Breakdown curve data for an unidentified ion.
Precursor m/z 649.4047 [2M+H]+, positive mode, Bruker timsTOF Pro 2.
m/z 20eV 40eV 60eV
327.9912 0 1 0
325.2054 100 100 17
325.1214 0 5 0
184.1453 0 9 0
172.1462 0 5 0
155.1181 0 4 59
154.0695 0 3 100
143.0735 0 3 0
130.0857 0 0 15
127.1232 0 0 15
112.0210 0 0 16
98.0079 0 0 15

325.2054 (C16H29N4OS+) rules the low-energy spectrum, and 154.0695 (C8H12NS+) rules the high-energy one.
What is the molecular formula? C16H28N4OS. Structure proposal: C(C1CCN(C(=O)NCc2cnc(CC(C)C)s2)C1)N(C)C. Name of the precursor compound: 3-[(dimethylamino)methyl]-N-{[2-(2-methylpropyl)-1,3-thiazol-5-yl]methyl}pyrrolidine-1-carboxamide.
